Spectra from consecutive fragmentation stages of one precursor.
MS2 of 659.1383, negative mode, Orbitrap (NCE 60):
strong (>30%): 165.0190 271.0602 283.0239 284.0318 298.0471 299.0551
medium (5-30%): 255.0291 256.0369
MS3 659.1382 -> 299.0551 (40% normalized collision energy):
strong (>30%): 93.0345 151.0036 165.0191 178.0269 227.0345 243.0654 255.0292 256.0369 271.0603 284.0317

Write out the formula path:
C28H32ClO16- -(C12H21ClO10)-> C16H11O6-
{"adduct": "[M+Cl]-", "formula": "C28H32O16", "np_class": "Shikimates and Phenylpropanoids / Flavonoids / Flavonols", "smiles": "COc1cc(O)c2c(=O)c(OC3OC(CO)C(O)C(O)C3O)c(-c3ccc(OC4OC(CO)C(O)C(O)C4O)cc3)oc2c1", "name": "Complanatuside", "reported_from": "Astragalus complanatus, Anthyllis onobrychoides"}
